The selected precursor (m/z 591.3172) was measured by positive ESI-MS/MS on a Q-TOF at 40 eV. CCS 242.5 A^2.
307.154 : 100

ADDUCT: [2M+Na]+
FORMULA: C16H20N4O
